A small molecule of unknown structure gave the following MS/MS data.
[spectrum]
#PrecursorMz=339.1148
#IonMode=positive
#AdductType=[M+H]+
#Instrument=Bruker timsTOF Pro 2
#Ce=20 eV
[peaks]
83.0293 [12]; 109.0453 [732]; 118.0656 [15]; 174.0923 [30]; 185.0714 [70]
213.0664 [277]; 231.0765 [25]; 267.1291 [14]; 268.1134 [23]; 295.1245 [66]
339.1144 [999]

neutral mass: 338.1067
precursor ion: C19H16FN2O3+
fragments: 295.1245 C18H16FN2O+, 213.0664 C12H9N2O2+, 185.0714 C11H9N2O+, 109.0453 C7H6F+
neutral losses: CO2 (carbon dioxide) to 295.1245
diagnostic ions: 109.0453 = fluorobenzyl
formula: C19H15FN2O3
rdbe: 13
groups: ester, benzene ring, aryl fluoride
smiles: c1c(C)n(-c2ccccc2)nc(C(=O)OCc2cccc(F)c2)c1=O
